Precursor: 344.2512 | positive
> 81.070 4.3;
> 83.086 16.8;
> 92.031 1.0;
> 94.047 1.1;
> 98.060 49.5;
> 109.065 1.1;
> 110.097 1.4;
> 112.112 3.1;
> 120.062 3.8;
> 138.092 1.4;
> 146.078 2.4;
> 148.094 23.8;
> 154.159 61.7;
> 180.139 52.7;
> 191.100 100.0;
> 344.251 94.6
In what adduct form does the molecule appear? [M+H]+. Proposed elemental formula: C18H31F2N3O. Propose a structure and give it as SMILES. O=C(NC1CCN(CC(F)F)CC1)N(CC1CC1)C1CCCCC1. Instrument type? Bruker timsTOF Pro 2. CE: 20/40/60 eV combined. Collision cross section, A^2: 183.5.
